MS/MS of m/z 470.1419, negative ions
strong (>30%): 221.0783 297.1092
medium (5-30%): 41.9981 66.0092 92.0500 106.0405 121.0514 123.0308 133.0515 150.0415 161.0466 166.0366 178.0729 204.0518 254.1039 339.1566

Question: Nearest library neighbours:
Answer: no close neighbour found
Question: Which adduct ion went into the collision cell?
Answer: [M-H]-
Question: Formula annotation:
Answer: C20H21N7O7
Question: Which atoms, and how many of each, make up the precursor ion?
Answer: C20H20N7O7-
Question: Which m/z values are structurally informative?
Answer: 41.9981 = cyanate
Question: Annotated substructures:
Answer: carboxylic acid; amide; urea; benzene ring; pyrimidine
Question: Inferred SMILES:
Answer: Nc1nc(=O)c2c([nH]1)NCC1CN(c3ccc(C(=O)NC(CCC(=O)O)C(=O)O)cc3)C(=O)N21
Question: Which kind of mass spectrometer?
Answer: Orbitrap ID-X
Question: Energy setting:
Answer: 60% (normalized)
